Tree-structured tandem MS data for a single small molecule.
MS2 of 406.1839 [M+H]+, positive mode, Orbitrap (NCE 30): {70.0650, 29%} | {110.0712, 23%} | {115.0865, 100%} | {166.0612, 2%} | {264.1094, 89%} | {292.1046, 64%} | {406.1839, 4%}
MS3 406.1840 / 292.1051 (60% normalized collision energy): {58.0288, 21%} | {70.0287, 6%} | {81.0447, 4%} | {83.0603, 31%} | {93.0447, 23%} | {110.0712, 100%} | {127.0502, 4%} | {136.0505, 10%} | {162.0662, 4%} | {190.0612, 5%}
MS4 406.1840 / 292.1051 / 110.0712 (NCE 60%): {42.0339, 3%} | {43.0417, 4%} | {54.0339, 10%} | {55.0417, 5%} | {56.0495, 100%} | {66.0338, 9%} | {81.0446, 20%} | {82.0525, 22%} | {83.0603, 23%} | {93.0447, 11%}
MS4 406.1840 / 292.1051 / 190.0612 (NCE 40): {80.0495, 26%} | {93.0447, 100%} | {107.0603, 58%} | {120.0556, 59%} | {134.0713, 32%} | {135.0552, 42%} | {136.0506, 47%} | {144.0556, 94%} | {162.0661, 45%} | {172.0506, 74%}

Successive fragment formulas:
C17H24N7O5+, minus C5H10N2O gives C12H14N5O4+, minus C7H6N2O4 gives C5H8N3+
C17H24N7O5+, minus C5H10N2O gives C12H14N5O4+, minus C3H6N2O2 gives C9H8N3O2+
Question: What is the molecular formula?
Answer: C17H23N7O5
Question: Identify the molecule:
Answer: Taltirelin
Question: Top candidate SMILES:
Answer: N1C(=O)N(C)C(=O)CC1C(=O)NC(Cc1cnc[nH]1)C(=O)N1CCCC1C(N)=O
